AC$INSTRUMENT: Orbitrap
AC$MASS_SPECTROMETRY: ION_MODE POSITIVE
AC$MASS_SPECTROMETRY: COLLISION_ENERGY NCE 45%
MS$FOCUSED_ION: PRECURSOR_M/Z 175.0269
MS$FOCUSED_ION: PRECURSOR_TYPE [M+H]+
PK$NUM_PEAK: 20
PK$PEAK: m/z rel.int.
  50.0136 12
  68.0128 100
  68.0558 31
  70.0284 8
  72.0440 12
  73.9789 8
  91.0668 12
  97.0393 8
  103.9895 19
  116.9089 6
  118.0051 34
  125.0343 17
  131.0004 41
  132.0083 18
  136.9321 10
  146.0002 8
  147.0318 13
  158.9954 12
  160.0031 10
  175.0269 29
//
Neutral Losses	CO (carbon monoxide) to 147.0318
Formula	C6H7ClN2O2
Smiles	COc1cc(Cl)nnc1OC
Name	6-CHLORO-3,4-DIMETHOXYPYRIDAZINE
